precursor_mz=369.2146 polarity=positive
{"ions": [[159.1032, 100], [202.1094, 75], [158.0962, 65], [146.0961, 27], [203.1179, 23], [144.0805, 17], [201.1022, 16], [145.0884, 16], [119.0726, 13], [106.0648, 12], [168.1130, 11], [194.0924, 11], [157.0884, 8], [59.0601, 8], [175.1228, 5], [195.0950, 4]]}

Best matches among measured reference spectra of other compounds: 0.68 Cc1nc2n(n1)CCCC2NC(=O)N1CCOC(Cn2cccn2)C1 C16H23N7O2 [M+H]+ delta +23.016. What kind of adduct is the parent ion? [M]+. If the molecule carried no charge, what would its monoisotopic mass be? 369.2165. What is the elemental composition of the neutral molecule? C20H27N5O2. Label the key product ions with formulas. 203.1179 C12H15N2O+, 159.1032 C11H13N+, 158.0962 C11H12N+, 146.0961 C10H12N+, 144.0805 C10H10N+. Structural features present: aniline nitrogen, urea, benzene ring, piperidine, pyrrolidine. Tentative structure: Cc1noc(C2CCCN(C(=O)NCC3CCN(c4ccccc4)C3)C2)n1. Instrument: Orbitrap ID-X. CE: NCE 30.
